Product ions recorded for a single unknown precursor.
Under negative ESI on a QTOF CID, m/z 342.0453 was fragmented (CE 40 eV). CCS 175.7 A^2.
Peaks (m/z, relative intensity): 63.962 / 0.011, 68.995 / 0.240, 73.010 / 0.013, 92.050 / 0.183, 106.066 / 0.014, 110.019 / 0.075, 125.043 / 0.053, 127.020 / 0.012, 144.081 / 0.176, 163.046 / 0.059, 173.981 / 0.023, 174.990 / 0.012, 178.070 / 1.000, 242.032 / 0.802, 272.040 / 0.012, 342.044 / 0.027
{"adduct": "[M-H]-", "formula": "C12H16F3NO3S2", "smiles": "c1c(C)sc(C)c1S(=O)(=O)NC1(C(F)(F)F)CCOCC1", "name": "2,5-dimethyl-N-[4-(trifluoromethyl)oxan-4-yl]thiophene-3-sulfonamide"}
